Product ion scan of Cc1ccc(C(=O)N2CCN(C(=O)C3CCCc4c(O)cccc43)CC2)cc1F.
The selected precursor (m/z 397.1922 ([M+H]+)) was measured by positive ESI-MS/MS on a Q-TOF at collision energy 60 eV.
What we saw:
m/e	83.0298	91.0549	107.0498	109.0456	117.0703	119.0861	128.0626	129.0704	131.0498	132.0577	137.0407	147.0813
height	5	22	29	34	4	23	3	6	5	19	80	100
Ion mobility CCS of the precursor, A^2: 201.0
